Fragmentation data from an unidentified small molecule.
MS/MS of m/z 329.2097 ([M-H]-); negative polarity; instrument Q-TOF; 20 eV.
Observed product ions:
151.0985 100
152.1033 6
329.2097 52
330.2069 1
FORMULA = C17H26N6O
SMILES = CCc1nn(C)c(CC)c1CC(=O)N1CCCCC1c1nc[nH]n1
